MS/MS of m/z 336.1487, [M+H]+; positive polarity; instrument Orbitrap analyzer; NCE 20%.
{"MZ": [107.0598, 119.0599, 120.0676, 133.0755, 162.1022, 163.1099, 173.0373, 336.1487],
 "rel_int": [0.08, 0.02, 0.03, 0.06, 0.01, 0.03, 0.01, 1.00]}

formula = C15H21N5O2S
fragments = 163.1099 C9H13N3+, 133.0755 C8H9N2+, 120.0676 C7H8N2+, 107.0598 C6H7N2+
smiles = Cc1nn(C)c(C)c1S(=O)(=O)N(C)C1CN(c2ccccn2)C1
